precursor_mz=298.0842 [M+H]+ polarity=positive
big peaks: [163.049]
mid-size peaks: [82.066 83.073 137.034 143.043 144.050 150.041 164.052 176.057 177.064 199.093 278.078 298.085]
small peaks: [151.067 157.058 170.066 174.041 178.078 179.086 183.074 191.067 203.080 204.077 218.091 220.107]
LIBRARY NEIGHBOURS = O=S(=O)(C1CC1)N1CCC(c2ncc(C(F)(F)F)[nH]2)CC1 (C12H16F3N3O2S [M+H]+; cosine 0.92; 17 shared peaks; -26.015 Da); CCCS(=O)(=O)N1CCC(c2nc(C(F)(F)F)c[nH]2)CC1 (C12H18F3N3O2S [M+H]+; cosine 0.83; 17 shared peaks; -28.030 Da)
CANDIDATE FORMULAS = C9H13F2N3O6 (-1.1 ppm), C10H14F3N3O2S (+3.5 ppm), C15H17ClFNS (+5.0 ppm); 42 CHNOPSFCl formulas within 10 ppm
FORMULA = C10H14F3N3O2S
SMILES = C1CC(c2ncc(C(F)(F)F)[nH]2)CCN1S(C)(=O)=O
INSTRUMENT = Bruker timsTOF Pro 2
COLLISION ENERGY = 40 eV
CCS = 157.4
